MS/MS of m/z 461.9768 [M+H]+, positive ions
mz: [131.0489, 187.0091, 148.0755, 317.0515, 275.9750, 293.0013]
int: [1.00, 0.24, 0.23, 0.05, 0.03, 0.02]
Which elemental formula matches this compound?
C18H15Cl4N3OS
Class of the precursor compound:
Phenylpropanoids and polyketides > Cinnamic acids and derivatives > Cinnamic acid amides
Compound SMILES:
C(=O)(C=Cc1ccccc1)NC(NC(=S)Nc1ccc(Cl)cc1)C(Cl)(Cl)Cl
MS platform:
Orbitrap ID-X
Which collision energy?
NCE 15
